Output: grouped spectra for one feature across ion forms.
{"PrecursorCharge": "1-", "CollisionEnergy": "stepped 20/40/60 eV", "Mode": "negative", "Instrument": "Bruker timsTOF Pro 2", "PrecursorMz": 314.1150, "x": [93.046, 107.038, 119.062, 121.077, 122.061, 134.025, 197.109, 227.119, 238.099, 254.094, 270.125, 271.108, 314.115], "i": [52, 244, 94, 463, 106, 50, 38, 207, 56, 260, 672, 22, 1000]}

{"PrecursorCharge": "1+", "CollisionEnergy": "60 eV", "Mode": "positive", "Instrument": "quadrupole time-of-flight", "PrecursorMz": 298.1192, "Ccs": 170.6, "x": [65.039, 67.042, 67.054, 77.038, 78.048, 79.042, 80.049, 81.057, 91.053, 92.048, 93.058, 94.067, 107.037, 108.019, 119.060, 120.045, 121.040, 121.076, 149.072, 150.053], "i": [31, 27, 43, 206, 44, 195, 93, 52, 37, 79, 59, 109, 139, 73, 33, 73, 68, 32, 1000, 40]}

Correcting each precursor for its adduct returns 315.1223 from 314.1150 as [M-H]-; 315.1225 from 298.1192 as [M+H-H2O]+.
What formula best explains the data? C16H17N3O4
Annotate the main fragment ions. from the [M+H-H2O]+ precursor, 149.072 C8H9N2O+; 107.037 C6H5NO+; 94.067 C6H8N+; 79.042 C5H5N+; 77.038 C6H5+
Identify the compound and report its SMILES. COc1cc(NC(=O)c2n[nH]c3c2CCCC3)ccc1C(=O)O
Identify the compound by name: 2-methoxy-4-(4,5,6,7-tetrahydro-1H-indazole-3-amido)benzoic acid
